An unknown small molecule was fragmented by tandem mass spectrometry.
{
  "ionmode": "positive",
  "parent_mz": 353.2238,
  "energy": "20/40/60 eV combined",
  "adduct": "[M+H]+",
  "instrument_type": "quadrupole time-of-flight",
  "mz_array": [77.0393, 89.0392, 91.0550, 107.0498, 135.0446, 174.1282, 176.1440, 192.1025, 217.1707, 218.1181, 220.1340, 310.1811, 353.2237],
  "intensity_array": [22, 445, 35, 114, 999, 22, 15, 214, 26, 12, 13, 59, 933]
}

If [M+H]+ is correct, the neutral compound is 353.2238 - 1.0073 = 352.2165 Da.
Only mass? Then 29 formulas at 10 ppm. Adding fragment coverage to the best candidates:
C19H29FN2O3 +0.9 ppm, 94%
C22H28N2O2 +4.1 ppm, 97%
C19H32N2O2S -5.5 ppm, 94%
Top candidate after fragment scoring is C22H28N2O2 at +4.1 ppm with RDBE 10.
Observed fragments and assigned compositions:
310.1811 C20H24NO2+, loss of C2H5N
192.1025 C11H14NO2+, loss of C11H15N
135.0446 C8H7O2+, loss of C14H22N2
107.0498 C7H7O+, loss of C15H22N2O
89.0392 C7H5+, loss of C15H24N2O2
Parts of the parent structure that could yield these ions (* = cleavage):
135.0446 *C(=O)c1cccc(CO)c1
107.0498 *c1cccc(CO)c1
89.0392 *Cc1ccccc1
Structure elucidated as O=C(c1cccc(CO)c1)N1CCCN(CCCc2ccccc2)CC1; its formula is C22H28N2O2.
